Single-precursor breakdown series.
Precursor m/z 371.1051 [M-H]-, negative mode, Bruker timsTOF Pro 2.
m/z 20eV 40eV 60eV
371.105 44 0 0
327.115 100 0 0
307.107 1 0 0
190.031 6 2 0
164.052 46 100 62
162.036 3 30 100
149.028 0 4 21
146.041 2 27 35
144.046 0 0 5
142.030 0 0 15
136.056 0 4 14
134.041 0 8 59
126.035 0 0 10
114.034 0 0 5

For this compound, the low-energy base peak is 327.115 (C18H16FN2O3-) and the high-energy base peak is 162.036 (C9H5FNO-).
What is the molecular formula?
C19H17FN2O5
Inferred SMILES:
COc1ccc(CNC(=O)C2CC(=O)Nc3cc(F)ccc32)cc1C(=O)O
